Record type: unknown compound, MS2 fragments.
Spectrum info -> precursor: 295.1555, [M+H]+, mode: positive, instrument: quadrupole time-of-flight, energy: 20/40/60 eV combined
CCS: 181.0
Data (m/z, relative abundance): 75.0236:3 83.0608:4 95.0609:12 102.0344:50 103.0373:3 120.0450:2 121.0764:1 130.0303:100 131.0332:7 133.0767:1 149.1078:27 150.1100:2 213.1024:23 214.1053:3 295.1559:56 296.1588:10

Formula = C17H18N4O
Smiles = Cn1cc(C2CCCCN2C(=O)c2cccc(C#N)c2)cn1
